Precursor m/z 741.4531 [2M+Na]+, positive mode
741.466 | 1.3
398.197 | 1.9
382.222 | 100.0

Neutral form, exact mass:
359.2321
Which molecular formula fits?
C19H29N5O2
Product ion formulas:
382.222 C19H29N5NaO2+
MS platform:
Bruker timsTOF Pro 2
Collision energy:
20 eV
CCS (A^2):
274.5
